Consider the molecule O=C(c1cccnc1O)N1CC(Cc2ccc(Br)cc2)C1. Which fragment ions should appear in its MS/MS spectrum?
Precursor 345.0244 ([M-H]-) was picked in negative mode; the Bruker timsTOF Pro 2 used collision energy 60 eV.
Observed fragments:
> 30 %: 78.9194	94.0305 | 5–30 %: 93.0226	119.0252 | ≤ 5 %: 92.0145	121.0171	121.0395	122.0251
